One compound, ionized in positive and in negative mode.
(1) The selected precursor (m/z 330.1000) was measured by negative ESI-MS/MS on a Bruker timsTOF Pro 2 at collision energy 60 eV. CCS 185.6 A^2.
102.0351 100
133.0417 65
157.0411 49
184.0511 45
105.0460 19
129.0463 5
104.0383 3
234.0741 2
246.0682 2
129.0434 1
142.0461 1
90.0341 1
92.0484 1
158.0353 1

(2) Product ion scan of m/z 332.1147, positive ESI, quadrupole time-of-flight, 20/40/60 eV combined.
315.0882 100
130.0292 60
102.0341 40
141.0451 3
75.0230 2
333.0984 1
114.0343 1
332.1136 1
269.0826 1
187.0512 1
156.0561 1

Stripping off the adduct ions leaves 331.1073 from 330.1000 as [M-H]-, 331.1074 from 332.1147 as [M+H]+.
FORMULA: C18H13N5O2
FRAGMENTS: from the [M+H]+ precursor, 315.0882 C18H11N4O2+, 130.0292 C8H4NO+, 102.0341 C7H4N+
SMILES: c1ccc(C(=O)Nc2ccc(-n3ccc(C(N)=O)n3)cc2)cc1C#N
NAME: 1-[4-(3-cyanobenzamido)phenyl]-1H-pyrazole-3-carboxamide
